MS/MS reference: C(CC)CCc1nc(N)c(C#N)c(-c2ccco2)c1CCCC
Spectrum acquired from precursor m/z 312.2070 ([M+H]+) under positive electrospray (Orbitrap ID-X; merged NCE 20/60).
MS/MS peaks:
mz_values: [157.076, 171.079, 172.087, 184.087, 197.095, 198.103, 212.082, 212.118, 213.090, 226.098, 240.113, 312.207]
intensity_values: [2, 2, 3, 8, 2, 10, 14, 3, 3, 17, 13, 100]
annotation: ["C10H9N2+", "C10H9N3+", "C10H10N3+", "C11H10N3+", "C12H11N3+", "C12H12N3+", "C12H10N3O+", "C13H14N3+", "C12H11N3O+", "C13H12N3O+", "C14H14N3O+", "C19H26N3O+"]
